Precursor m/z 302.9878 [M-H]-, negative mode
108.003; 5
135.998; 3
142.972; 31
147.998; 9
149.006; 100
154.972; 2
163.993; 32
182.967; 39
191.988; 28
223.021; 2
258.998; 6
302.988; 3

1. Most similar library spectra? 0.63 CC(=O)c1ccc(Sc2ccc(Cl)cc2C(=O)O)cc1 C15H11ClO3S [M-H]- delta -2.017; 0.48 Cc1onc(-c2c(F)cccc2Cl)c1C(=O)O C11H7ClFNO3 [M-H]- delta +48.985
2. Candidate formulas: C9H10ClN4O2PS (+0.1 ppm), C8H8F3O7P (-3.0 ppm), C7H8Cl2F2N4O3 (+3.0 ppm), C8H5F5N2O3S (+3.2 ppm), C15H9ClO3S (-3.3 ppm); 37 CHNOPSFCl formulas within 5 ppm
3. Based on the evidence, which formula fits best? C15H9ClO3S
4. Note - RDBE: 11
5. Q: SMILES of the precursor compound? O=c1oc2ccccc2c(O)c1Sc1ccc(Cl)cc1
6. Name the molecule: 3-[(4-chlorophenyl)sulfanyl]-4-hydroxy-2H-chromen-2-one
7. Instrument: Orbitrap ID-X
8. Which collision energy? NCE 60
